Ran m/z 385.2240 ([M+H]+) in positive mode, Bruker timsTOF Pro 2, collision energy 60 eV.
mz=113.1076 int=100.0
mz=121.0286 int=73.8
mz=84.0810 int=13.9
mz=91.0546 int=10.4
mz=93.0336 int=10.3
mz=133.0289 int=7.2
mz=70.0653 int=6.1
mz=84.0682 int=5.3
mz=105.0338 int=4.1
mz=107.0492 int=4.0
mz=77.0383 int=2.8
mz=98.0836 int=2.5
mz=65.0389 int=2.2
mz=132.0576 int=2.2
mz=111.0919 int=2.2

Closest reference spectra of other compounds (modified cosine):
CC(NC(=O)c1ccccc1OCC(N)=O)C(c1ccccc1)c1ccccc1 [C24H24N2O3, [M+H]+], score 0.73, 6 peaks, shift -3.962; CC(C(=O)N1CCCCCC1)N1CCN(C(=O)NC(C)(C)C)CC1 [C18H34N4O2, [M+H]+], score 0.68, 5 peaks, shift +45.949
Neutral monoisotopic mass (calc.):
384.2161
Possible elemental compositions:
C21H28N4O3 (+1.5 ppm), C18H32ClF3N2O (+3.1 ppm), C21H33FO3S (+8.5 ppm); 58 CHNOPSFCl formulas within 10 ppm
From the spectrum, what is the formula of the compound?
C21H28N4O3
Informative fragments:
105.0338 = benzoyl, 77.0383 = phenyl
Suggested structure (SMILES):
CCc1noc(C(C)N2CCN(C(=O)c3ccccc3OCC3CC3)CC2)n1
